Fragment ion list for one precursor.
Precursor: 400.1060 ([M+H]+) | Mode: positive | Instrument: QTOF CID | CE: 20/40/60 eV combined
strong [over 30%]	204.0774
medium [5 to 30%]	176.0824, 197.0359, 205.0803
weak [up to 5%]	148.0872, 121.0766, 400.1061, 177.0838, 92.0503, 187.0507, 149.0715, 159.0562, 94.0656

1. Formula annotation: C16H16F3N5O2S
2. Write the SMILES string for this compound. Cc1csc(N(CC(F)(F)F)C(=O)Cc2c(C)nc3cc(=O)[nH]n3c2C)n1
